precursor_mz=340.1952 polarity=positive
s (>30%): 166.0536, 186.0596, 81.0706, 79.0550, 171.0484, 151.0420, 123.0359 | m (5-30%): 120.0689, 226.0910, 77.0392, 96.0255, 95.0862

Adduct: [M+H]+
Neutral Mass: 339.1871
Formula: C16H23F2N5O
Fragments: 226.0910 C9H10F2N5+, 186.0596 C6H6F2N5+, 171.0484 C6H5F2N4+, 151.0420 C6H4FN4+, 95.0862 C7H11+, 81.0706 C6H9+
Smiles: CCC1(CC)C(Nc2ccc3nnc(C(F)F)n3n2)C(C)C1OC
Instrument: Bruker timsTOF Pro 2
Collision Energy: 60 eV
Ccs: 181.4
